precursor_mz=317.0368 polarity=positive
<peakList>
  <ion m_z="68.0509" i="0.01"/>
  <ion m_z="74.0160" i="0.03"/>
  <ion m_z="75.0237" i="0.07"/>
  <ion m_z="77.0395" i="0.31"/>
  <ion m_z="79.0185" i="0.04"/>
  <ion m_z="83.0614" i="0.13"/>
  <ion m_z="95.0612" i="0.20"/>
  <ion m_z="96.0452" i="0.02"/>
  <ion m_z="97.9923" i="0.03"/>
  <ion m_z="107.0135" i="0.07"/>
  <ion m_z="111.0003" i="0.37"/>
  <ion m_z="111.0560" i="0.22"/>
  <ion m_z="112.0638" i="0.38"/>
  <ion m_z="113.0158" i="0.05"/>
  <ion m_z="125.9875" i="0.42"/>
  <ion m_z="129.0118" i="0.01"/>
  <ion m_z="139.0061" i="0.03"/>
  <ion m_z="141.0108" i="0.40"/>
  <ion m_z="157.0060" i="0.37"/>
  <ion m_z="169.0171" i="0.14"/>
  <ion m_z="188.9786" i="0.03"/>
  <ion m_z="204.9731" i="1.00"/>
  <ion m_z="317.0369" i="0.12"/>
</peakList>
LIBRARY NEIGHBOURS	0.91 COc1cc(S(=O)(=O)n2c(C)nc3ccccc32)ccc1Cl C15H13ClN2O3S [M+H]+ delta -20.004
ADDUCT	[M+H]+
NEUTRAL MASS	316.0285
FORMULA	C12H13ClN2O4S
FRAGMENTS	204.9731 C7H6ClO3S+; 157.0060 C5H5N2O2S+; 141.0108 C7H6ClO+; 112.0638 C5H8N2O+; 111.0003 C6H4Cl+
GROUPS	methoxy; sulfonamide; benzene ring; aryl chloride
SMILES	COc1ccc(S(=O)(=O)NCCc2cnoc2)cc1Cl
INSTRUMENT	Bruker timsTOF Pro 2
COLLISION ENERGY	stepped 20/40/60 eV
